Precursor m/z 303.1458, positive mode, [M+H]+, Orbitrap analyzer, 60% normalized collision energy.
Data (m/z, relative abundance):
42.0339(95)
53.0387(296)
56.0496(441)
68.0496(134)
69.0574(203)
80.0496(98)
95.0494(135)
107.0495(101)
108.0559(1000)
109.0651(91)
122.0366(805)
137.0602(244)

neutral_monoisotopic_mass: 302.1379. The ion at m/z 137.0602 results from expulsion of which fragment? C7H10N4O. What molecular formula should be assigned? C15H18N4O3. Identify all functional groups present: amide; methoxy; benzene ring. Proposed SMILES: COc1ccccc1OCC(=O)N1CC(Cn2ccnn2)C1.
